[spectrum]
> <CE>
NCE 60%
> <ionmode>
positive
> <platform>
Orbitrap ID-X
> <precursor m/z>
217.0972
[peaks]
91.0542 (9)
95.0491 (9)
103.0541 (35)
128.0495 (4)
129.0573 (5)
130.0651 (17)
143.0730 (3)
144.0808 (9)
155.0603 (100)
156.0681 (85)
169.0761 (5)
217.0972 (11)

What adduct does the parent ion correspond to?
[M+H]+
Determine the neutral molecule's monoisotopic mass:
216.0899
Formula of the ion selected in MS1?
C12H13N2O2+
Peak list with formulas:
169.0761 C11H9N2+; 156.0681 C10H8N2+; 155.0603 C10H7N2+; 91.0542 C7H7+
Which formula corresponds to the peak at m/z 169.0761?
C11H9N2+
Anyone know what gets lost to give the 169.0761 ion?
CH4O2
Formula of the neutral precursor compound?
C12H12N2O2
Unsaturation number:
8
Substructure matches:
carboxylic acid; benzene ring; pyrazole
Translate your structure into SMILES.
Cc1ccc(-n2nc(C(=O)O)cc2C)cc1
